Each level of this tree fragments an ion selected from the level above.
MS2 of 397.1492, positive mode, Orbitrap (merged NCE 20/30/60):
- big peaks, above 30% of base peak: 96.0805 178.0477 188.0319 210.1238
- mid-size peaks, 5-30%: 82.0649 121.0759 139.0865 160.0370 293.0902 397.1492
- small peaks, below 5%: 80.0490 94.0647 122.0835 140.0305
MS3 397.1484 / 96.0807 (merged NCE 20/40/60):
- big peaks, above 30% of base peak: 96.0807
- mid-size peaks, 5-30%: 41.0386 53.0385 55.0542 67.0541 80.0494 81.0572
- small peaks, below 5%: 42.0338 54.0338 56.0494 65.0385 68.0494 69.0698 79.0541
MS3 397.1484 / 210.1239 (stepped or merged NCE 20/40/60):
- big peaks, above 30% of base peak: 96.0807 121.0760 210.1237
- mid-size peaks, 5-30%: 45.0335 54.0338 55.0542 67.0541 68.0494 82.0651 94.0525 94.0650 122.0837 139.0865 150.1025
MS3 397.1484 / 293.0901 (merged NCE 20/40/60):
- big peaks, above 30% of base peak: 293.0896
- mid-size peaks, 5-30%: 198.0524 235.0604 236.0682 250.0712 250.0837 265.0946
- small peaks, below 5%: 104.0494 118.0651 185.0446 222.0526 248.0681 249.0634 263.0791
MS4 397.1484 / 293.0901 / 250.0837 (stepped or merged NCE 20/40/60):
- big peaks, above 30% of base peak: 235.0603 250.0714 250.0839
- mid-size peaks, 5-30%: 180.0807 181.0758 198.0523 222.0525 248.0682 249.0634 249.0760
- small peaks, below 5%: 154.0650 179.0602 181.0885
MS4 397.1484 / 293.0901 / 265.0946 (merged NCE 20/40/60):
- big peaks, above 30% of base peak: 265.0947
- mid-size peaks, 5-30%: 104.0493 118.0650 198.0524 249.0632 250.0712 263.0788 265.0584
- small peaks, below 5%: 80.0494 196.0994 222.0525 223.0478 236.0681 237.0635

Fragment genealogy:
C18H20F3N4O3+, minus C12H10F3N3O3 gives C6H10N+
C18H20F3N4O3+, minus C8H4F3NO gives C10H16N3O2+
- Precursor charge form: [M+H]+
- Empirical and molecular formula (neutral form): C18H19F3N4O3
- Translate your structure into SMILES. COCc1nnc(C23CCC2CCN3C(=O)Cc2cc(C(F)(F)F)ccn2)o1
